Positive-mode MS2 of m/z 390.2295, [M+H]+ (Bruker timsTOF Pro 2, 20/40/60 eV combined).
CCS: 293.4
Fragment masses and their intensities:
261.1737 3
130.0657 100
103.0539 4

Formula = C23H27N5O
Smiles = O=C(c1ccc(NCC2CC2)nc1)N1CCN(Cc2cc3ccccc3[nH]2)CC1
